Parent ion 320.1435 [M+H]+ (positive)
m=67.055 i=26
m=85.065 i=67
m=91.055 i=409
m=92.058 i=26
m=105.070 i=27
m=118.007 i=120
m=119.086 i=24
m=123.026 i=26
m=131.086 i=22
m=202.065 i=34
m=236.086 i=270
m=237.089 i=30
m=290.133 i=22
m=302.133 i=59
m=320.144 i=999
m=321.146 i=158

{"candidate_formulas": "C16H21N3O2S (+2.4 ppm), C15H23ClFNO3 (+3.7 ppm), C13H22F5NS (-9.7 ppm); 43 CHNOPSFCl formulas within 10 ppm", "formula": "C16H21N3O2S", "neutral_losses": "H2O (water) to 302.133", "smiles": "O=c1[nH]nc(SCCCc2ccccc2)n1CC1CCCO1", "instrument": "Bruker timsTOF Pro 2", "collision_energy": "stepped 20/40/60 eV", "ccs": "172.5"}
